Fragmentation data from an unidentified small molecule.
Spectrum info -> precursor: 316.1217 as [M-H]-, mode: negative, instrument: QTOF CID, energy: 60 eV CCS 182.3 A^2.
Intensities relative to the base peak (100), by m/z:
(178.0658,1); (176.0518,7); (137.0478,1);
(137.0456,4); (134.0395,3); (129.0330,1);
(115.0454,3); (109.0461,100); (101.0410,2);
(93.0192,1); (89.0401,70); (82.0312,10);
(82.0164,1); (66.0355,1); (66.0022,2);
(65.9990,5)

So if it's [M-H]-, the molecule itself is 316.1217 + 1.0073 = 317.1290 Da.
Q: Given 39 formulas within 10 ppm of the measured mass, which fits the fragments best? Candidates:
C15H16FN5O2 +0.5 ppm, 99%
C12H17F2N5O3 -3.1 ppm, 100%
C13H21FN3O3P -4.7 ppm, 98%
C15H21F2NO2S +9.1 ppm, 99%
C15H16FN5O2 or C12H17F2N5O3? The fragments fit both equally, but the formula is C15H16FN5O2 (+0.5 ppm, RDBE 10).
Diagnostic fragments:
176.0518 C10H7FNO-, loss of C5H8N4O
137.0456 C5H5N4O-, loss of C10H10FNO
109.0461 C7H6F-, loss of C8H9N5O2
89.0401 C7H5-, loss of C8H10FN5O2
Fragmentation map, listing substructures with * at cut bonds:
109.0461 *c1ccc(C)c(F)c1
89.0401 *c1ccc(C)c(*)c1
This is 1-(3-fluoro-4-methylbenzoyl)-4-(1H-1,2,3-triazole-4-carbonyl)piperazine (C15H16FN5O2): Cc1ccc(C(=O)N2CCN(C(=O)c3c[nH]nn3)CC2)cc1F
